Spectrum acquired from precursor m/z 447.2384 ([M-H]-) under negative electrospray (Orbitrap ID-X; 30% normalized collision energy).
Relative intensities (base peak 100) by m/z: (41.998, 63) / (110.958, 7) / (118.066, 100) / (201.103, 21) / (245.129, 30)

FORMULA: C26H32N4O3
DIAGNOSTIC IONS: 41.998 = cyanate
SMILES: CC(NC(=O)N1CC(c2ccccc2)C2COCCC21)c1ccc(NC(=O)NC2CC2)cc1
